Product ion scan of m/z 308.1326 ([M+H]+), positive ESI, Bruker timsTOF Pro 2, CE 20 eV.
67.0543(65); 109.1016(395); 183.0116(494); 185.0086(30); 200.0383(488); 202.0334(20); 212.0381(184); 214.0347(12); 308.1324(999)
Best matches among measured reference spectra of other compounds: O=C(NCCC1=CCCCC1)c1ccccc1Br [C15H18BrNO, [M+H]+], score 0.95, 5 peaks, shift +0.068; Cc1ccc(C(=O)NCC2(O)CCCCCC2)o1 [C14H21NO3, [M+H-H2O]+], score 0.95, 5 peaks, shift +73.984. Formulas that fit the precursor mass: C11H16F3N5O2 (-0.9 ppm), C10H20F3NO6 (+3.4 ppm), C16H21NO3S (+3.6 ppm), C13H25NO3S2 (-7.4 ppm); 29 CHNOPSFCl formulas within 10 ppm. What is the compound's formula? C16H21NO3S. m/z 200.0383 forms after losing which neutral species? C8H12. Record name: N-[2-(cyclohex-1-en-1-yl)ethyl]-4-methanesulfonylbenzamide. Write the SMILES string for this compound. c1cc(C(=O)NCCC2=CCCCC2)ccc1S(C)(=O)=O.
